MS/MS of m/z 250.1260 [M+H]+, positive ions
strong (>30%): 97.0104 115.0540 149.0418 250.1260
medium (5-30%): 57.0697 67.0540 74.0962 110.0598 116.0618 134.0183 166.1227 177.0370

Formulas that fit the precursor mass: C14H19NOS (0.0 ppm), C11H17F2NO3 (+4.3 ppm), C11H20FNO2S (-4.6 ppm)
Which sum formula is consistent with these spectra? C14H19NOS
Class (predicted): Fatty amides
Output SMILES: CC(C)CNC(=O)C=CC=CCc1cccs1
Common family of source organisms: Asteraceae
Instrument: Orbitrap ID-X
Collision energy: merged NCE 20/30/60
